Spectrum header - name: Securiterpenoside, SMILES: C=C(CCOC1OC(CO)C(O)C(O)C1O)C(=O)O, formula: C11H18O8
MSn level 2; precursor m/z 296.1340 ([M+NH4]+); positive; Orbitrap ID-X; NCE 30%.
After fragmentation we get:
over 30%	99.0439 [C5H7O2+]	116.0705	134.0811
5 to 30%	85.0282 [C4H5O2+]	86.0961	87.0438 [C4H7O2+]	112.0756	117.0545 [C5H9O3+]	196.1332
up to 5%	69.0697 [C5H9+]	81.0332 [C5H5O+]	83.0490 [C5H7O+]	97.0282 [C5H5O2+]	98.0598	127.0387 [C6H7O3+]	145.0496 [C6H9O4+]	151.1117	164.1069
